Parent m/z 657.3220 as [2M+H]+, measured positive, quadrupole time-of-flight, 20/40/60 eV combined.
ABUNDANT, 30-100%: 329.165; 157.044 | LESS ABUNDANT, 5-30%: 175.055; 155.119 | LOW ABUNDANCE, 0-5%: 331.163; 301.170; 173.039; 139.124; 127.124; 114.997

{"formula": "C14H24N4O3S", "fragments": "157.044 C6H9N2OS+; 155.119 C8H15N2O+", "smiles": "CC1C(C)N(S(=O)(=O)c2cn(C(C)C)cn2)C(C)C(=O)N1C"}
